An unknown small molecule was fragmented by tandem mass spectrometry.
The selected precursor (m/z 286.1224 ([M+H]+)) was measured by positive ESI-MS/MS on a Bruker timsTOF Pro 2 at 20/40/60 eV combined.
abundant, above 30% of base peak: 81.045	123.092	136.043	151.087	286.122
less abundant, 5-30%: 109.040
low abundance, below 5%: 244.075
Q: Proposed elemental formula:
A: C12H19N3O3S
Q: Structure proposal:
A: CC(C)n1ccc(CC(=O)N2CC(S(C)(=O)=O)C2)n1
Q: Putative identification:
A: 1-(3-methanesulfonylazetidin-1-yl)-2-[1-(propan-2-yl)-1H-pyrazol-3-yl]ethan-1-one
